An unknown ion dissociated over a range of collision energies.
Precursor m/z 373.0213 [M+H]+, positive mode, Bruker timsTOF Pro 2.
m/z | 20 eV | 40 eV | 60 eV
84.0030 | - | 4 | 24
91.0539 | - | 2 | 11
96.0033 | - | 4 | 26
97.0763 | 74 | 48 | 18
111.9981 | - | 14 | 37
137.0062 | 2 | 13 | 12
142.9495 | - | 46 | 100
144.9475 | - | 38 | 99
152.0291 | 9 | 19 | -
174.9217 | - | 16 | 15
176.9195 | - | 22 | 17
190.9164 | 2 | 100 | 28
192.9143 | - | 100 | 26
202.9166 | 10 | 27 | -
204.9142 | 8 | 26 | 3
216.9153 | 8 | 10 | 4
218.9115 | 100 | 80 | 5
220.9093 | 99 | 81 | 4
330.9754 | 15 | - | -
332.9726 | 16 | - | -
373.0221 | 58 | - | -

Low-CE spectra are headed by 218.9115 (C6H4BrO2S+); high-CE spectra are headed by 142.9495 (C5H4Br+).
- Exercise: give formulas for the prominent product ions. 330.9754 C11H12BrN2O3S+; 218.9115 C6H4BrO2S+; 202.9166 C6H4BrOS+; 190.9164 C5H4BrOS+; 174.9217 C5H4BrS+; 152.0291 C8H8OS+; 142.9495 C5H4Br+; 97.0763 C5H9N2+
- Identify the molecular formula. C14H17BrN2O3S
- Resolved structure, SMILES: C(CC)Oc1ccc(Br)cc1S(=O)(=O)n1nc(C)cc1C
